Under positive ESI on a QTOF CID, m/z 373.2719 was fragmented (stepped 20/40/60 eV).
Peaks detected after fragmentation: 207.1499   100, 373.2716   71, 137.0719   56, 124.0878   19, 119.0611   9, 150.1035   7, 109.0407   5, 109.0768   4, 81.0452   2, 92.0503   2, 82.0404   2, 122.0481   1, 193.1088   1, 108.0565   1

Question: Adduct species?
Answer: [M+H]+
Question: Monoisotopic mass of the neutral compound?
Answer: 372.2638
Question: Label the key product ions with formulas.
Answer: 207.1499 C12H19N2O+; 137.0719 C7H9N2O+; 124.0878 C6H10N3+
Question: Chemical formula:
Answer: C20H32N6O
Question: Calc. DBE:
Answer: 8
Question: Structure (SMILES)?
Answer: c1nn(CCC(C)C)c(C(C)C)c1C(=O)NC(C)c1nnc2n1CCCC2
